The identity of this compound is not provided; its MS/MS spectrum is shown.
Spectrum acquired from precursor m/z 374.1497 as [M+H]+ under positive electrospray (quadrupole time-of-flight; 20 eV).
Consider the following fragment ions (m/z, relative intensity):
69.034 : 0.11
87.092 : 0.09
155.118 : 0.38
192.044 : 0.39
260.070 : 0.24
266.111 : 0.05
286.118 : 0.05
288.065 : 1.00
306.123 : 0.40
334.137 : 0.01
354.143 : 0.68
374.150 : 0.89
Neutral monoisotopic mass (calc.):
373.1413
Determine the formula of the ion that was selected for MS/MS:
C17H20F4N3O2+
Which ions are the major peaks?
354.143 C17H19F3N3O2+; 306.123 C13H16F4N3O+; 192.044 C8H6F4N+; 155.118 C8H15N2O+; 87.092 C4H11N2+; 69.034 C4H5O+
Which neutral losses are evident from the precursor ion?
FH (hydrogen fluoride) to 354.143
Top-ranked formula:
C17H19F4N3O2
Propose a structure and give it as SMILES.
O=C(CNc1cc(C(F)(F)F)ccc1F)N1CCN(C(=O)C2CC2)CC1
